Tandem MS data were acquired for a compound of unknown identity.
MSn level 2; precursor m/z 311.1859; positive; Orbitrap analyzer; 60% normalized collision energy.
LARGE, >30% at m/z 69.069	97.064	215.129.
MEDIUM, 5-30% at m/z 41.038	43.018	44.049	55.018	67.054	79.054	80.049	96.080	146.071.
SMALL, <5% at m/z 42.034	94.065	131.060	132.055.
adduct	[M+H]+
precursor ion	C18H23N4O+
formula	C18H22N4O
rdbe	10
smiles	CC1(C)CC1C(=O)N1CC2CN(c3ccc(C#N)cn3)CC2C1
